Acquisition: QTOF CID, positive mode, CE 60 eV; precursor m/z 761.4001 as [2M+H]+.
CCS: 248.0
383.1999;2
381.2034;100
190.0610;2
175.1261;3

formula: C20H24N6O2
groups: amide, pyridine, piperidine, pyrazole
smiles: Cn1cc(C(=O)NCC2CCN(c3ccncc3)CC2)c(=O)c2cnn(C)c21
